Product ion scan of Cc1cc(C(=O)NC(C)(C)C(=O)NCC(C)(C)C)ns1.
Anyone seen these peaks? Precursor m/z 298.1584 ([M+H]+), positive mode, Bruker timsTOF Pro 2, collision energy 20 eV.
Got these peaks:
183.0594:100[C8H11N2OS+] 211.0541:27[C9H11N2O2S+] 88.1124:9[C5H14N+] 185.0558:5 126.0013:4[C5H4NOS+] 298.1594:2[C14H24N3O2S+]
Ion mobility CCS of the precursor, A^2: 174.1
